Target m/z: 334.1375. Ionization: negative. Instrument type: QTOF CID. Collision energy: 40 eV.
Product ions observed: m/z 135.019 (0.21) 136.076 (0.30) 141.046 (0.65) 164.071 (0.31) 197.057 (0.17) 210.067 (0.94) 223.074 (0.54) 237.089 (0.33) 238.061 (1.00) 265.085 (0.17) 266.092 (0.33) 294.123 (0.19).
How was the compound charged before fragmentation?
[M-H]-
Determine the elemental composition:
C17H19F2N3O2
Precursor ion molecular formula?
C17H18F2N3O2-
Interpreted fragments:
238.061 C13H8N3O2-; 210.067 C12H8N3O-; 141.046 C9H5N2-
Predicted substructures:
amide, benzene ring, pyrazole
What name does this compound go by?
N-[5-(difluoromethyl)-1-phenyl-1H-pyrazol-4-yl]-5-ethyloxolane-2-carboxamide
Connectivity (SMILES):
CCC1CCC(C(=O)Nc2cnn(-c3ccccc3)c2C(F)F)O1
